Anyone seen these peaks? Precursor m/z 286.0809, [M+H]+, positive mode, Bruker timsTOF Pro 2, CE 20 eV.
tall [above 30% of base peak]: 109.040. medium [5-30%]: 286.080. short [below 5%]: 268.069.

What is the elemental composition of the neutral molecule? C12H10F3N3O2
Candidate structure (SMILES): Cc1nc(C(=O)Nc2ccc(OC(F)(F)F)cc2)c[nH]1
